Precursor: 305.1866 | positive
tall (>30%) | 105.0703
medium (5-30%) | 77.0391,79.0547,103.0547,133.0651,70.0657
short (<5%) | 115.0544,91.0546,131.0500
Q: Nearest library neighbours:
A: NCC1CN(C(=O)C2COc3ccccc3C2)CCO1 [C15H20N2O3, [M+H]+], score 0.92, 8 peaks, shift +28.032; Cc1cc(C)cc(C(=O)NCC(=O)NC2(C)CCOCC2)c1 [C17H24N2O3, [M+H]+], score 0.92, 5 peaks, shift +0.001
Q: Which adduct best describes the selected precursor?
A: [M+H]+
Q: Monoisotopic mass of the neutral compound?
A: 304.1787
Q: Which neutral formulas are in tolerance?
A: C10H24N8OS (-0.2 ppm), C14H25FN2O4 (-1.7 ppm), C17H24N2O3 (+2.1 ppm), C15H26F2N2S (+2.8 ppm), C15H29O4P (-3.4 ppm); 15 CHNOPSFCl formulas within 10 ppm
Q: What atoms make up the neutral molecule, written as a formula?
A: C17H24N2O3
Q: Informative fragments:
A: 91.0546 = benzyl/tropylium; 77.0391 = phenyl; 70.0657 = pyrrolinium (proline/pyrrolidine immonium)
Q: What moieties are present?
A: urea; benzene ring; pyrrolidine
Q: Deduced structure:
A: C1(NC(=O)N2CCC(OC(C)C)C2)CCOc2ccccc21
Q: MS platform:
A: Bruker timsTOF Pro 2
Q: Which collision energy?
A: 60 eV
Q: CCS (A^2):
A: 174.9
